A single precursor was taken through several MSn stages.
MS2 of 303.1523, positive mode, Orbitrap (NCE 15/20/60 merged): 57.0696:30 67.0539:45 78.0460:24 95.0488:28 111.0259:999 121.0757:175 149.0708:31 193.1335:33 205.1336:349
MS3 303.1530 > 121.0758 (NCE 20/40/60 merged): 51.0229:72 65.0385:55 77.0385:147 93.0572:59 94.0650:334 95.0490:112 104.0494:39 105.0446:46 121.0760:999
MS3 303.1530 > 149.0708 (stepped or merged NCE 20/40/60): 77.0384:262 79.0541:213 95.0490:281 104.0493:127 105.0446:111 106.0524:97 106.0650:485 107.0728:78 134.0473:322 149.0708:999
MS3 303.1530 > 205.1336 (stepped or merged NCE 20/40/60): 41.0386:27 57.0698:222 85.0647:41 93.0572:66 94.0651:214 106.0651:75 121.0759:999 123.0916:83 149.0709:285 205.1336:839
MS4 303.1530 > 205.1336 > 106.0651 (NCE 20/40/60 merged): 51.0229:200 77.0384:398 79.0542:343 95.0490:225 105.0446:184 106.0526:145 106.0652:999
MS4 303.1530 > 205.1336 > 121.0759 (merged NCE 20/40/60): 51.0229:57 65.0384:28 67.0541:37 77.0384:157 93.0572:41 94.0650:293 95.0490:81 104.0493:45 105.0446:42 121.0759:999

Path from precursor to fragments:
C17H23N2OS+ -(C10H14OS)-> C7H9N2+
C17H23N2OS+ -(C9H14S)-> C8H9N2O+
C17H23N2OS+ -(C5H6S)-> C12H17N2O+ -(C5H9NO)-> C7H8N+
C17H23N2OS+ -(C5H6S)-> C12H17N2O+ -(C5H8O)-> C7H9N2+
adduct	[M+H]+
formula	C17H22N2OS
smiles	Cc1ccc(CNc2cccc(NC(=O)CC(C)C)c2)s1
name	3-methyl-N-(3-{[(5-methyl-2-thienyl)methyl]amino}phenyl)butanamide
